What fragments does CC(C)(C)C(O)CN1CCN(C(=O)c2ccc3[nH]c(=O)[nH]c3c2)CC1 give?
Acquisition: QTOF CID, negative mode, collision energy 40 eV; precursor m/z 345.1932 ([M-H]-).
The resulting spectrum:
+++ [over 30%]: 259.1209 [C13H15N4O2-] 345.1954 [C18H25N4O3-]
++ [5 to 30%]: 133.0401 [C7H5N2O-] 188.0469 [C9H6N3O2-] 202.0622 [C10H8N3O2-] 216.0775 [C11H10N3O2-] 243.0892 [C12H11N4O2-] 257.1034 [C13H13N4O2-]
